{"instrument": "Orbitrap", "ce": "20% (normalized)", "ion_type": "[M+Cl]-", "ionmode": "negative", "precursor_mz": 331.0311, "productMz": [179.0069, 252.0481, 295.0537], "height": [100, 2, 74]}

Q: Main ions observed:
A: 295.0537 C10H10F3N2O5-
Q: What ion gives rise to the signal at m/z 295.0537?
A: C10H10F3N2O5-
Q: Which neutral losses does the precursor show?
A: ClH (hydrogen chloride) to 295.0537
Q: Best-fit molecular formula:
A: C10H11F3N2O5
Q: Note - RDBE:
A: 5
Q: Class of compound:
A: Pyrimidine nucleosides / Pyrimidine 2-deoxyribonucleosides
Q: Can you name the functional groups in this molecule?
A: alcohol; pyrimidine; trifluoromethyl
Q: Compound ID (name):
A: Trifluridine
Q: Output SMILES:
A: c1(=O)[nH]c(=O)c(C(F)(F)F)cn1C1CC(O)C(CO)O1
